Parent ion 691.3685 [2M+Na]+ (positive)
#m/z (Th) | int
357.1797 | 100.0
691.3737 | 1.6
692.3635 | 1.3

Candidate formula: C18H26N2O4. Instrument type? Bruker timsTOF Pro 2. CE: 20 eV. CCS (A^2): 266.4.
